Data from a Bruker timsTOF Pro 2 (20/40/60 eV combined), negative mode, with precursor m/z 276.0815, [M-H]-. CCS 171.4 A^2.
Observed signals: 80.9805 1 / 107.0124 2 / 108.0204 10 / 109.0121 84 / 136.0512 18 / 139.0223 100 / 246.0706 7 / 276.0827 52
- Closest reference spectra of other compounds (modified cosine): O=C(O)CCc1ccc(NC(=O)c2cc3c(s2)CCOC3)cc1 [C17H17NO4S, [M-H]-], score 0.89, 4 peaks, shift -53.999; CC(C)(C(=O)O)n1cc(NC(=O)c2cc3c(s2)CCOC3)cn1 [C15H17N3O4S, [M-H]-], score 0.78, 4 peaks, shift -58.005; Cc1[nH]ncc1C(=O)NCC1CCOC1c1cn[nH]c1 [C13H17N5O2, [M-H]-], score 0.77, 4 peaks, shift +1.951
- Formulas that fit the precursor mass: C13H15N3O2S (+1.0 ppm), C8H18F3N3S2 (-2.3 ppm), C8H10F3N7O (-4.0 ppm), C6H18ClFN5O2P (+6.2 ppm), C6H15F3N5O2P (-10.0 ppm); 32 CHNOPSFCl formulas within 10 ppm
- So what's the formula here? C13H15N3O2S
- Can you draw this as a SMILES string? CCn1cc(NC(=O)c2cc3c(s2)CCOC3)cn1
